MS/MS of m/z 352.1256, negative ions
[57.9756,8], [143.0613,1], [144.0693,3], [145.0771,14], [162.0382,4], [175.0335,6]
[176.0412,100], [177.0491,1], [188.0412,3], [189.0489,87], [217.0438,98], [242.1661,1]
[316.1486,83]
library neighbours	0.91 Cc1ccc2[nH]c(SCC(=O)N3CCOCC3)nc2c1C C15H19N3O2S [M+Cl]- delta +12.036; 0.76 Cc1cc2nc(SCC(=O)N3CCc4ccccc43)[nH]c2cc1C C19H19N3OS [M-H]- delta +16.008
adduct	[M+Cl]-
formula	C17H23N3OS
groups	amide; thioether; benzene ring; imidazole
smiles	Cc1cc2nc(SCC(=O)N3CCCCCC3)[nH]c2cc1C
instrument	Orbitrap ID-X, MSn scans merged into one pseudo-MS2
collision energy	merged NCE 15/20/40/60
